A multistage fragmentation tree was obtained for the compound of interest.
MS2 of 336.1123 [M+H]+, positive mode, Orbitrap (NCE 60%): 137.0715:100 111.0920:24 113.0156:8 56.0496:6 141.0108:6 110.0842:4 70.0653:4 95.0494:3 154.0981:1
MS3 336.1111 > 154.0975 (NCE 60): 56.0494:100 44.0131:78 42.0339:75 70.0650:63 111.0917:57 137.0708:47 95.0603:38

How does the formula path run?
C16H19ClN3O3+ -(C9H7ClO2)-> C7H12N3O+
{"formula": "C16H18ClN3O3", "smiles": "Cc1nn(C)c(C)c1C(=O)NC(CC(=O)O)c1cccc(Cl)c1", "name": "3-(3-chlorophenyl)-3-[(1,3,5-trimethyl-1H-pyrazol-4-yl)formamido]propanoic acid"}
